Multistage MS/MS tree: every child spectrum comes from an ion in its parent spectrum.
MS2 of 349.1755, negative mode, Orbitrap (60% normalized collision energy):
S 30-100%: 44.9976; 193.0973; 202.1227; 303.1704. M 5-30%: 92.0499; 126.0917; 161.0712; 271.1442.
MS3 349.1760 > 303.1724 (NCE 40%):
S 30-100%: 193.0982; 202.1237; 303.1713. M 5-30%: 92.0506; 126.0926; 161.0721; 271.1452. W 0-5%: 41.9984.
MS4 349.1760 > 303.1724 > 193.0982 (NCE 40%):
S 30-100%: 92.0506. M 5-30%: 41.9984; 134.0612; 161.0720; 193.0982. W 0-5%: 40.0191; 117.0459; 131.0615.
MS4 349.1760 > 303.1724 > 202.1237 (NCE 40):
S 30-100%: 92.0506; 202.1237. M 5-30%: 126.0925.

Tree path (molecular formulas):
C18H25N2O5- -(CH2O2)-> C17H23N2O3- -(C7H10O)-> C10H13N2O2-
C18H25N2O5- -(CH2O2)-> C17H23N2O3- -(C4H7NO2)-> C13H16NO-
1. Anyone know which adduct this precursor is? [M+HCOO]-
2. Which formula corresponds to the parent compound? C17H24N2O3
3. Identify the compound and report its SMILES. COCCNC(=O)c1cccc(NC(=O)C2CCCCC2)c1
